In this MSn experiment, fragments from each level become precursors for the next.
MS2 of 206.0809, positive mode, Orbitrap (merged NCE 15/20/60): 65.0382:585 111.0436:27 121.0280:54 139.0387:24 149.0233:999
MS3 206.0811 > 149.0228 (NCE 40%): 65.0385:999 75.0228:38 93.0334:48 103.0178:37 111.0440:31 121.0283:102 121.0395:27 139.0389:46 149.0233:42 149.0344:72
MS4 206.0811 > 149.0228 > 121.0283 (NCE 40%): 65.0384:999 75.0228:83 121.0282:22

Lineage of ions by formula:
C11H12NO3+ -(C3H7N)-> C8H5O3+ -(CO)-> C7H5O2+
1. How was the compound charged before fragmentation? [M+H]+
2. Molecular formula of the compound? C11H11NO3
3. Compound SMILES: C(=O)(NC1CC1)c1ccc(C(=O)O)cc1
